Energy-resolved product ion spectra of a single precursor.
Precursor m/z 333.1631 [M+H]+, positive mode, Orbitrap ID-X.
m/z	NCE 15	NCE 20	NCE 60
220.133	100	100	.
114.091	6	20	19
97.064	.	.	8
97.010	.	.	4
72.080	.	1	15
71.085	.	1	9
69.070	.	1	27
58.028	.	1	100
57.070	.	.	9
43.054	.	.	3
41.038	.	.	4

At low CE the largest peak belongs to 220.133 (C13H18NO2+); by high CE, 58.028 (C2H4NO+) is largest.
FORMULA: C18H24N2O2S
SMILES: CC(C)(C)NC(=O)COc1ccc(CNCc2cccs2)cc1
NAME: N-(tert-butyl)-2-(4-{[(2-thienylmethyl)amino]methyl}phenoxy)acetamide
